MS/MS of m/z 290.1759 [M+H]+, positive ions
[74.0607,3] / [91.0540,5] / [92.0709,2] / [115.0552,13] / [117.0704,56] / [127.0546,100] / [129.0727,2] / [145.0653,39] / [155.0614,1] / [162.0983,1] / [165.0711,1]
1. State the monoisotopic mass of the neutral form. 289.1678
2. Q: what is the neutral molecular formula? C17H23NO3
3. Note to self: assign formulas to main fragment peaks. 145.0653 C10H9O+; 127.0546 C10H7+; 117.0704 C9H9+; 115.0552 C9H7+; 91.0540 C7H7+
4. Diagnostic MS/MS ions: 91.0540 = benzyl/tropylium
5. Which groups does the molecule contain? amide, alcohol, benzene ring
6. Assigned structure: C(=O)(NCC(O)COCC1CC1)C1CC1c1ccccc1
7. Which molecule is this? N-[3-(cyclopropylmethoxy)-2-hydroxypropyl]-2-phenylcyclopropane-1-carboxamide
8. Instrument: Bruker timsTOF Pro 2
9. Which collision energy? 40 eV
10. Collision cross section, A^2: 172.2
